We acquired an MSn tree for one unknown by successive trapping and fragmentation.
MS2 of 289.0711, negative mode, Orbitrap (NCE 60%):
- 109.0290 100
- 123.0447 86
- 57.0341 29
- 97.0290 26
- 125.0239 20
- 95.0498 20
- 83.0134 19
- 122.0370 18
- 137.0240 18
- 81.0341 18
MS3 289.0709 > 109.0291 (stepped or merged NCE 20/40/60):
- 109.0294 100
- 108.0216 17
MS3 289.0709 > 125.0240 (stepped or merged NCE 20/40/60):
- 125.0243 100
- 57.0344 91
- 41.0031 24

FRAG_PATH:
C15H13O6- -(C9H8O4)-> C6H5O2-
C15H13O6- -(C9H8O3)-> C6H5O3-
1. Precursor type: [M-H]-
2. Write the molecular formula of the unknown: C15H14O6
3. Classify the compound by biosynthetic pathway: Shikimates and Phenylpropanoids; Flavonoids
4. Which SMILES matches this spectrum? Oc1cc(O)c2c(c1)OC(c1ccc(O)c(O)c1)C(O)C2
